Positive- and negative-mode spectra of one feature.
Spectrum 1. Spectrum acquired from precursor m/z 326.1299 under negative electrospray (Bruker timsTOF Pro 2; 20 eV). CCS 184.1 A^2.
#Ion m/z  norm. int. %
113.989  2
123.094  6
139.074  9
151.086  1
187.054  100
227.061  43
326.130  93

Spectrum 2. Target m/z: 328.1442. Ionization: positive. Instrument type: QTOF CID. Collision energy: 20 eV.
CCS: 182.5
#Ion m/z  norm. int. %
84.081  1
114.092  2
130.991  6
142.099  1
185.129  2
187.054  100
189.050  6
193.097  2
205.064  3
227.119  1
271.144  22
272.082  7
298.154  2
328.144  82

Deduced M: 327.1372 from 326.1299 as [M-H]-; 327.1369 from 328.1442 as [M+H]+.
Q: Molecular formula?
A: C13H21N5O3S
Q: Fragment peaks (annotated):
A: from the [M+H]+ precursor, 272.082 C9H14N5O3S+, 187.054 C7H11N2O2S+, 130.991 C3H3N2O2S+
Q: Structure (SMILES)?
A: CCC(C)n1cnc(S(=O)(=O)Nc2noc(C(C)(C)C)n2)c1
Q: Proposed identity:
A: 1-(butan-2-yl)-N-(5-tert-butyl-1,2,4-oxadiazol-3-yl)-1H-imidazole-4-sulfonamide
